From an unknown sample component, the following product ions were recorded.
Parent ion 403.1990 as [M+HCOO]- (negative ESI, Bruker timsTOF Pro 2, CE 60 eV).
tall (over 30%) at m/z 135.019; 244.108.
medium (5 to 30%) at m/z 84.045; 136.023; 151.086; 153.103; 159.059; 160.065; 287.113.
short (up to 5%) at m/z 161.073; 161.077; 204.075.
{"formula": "C19H26N4O3", "smiles": "O=C(Nc1ccc(OC2CCCC2)nc1)N1CCC(N2CCCC2=O)C1", "name": "N-[6-(cyclopentyloxy)pyridin-3-yl]-2-oxo-[1,3'-bipyrrolidine]-1'-carboxamide"}
